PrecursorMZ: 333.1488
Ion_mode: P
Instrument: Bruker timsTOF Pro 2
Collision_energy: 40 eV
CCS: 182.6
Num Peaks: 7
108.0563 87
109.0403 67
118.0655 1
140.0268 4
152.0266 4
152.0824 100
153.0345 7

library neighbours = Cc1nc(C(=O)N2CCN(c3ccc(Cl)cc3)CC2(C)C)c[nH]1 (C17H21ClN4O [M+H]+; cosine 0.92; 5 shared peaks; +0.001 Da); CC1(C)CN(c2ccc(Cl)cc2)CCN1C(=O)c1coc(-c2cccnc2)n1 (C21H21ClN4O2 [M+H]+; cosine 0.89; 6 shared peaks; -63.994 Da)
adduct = [M+H]+
neutral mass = 332.1404
formula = C17H21ClN4O
smiles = Cc1cc(C(=O)N2CCN(c3ccc(Cl)cc3)CC2(C)C)[nH]n1
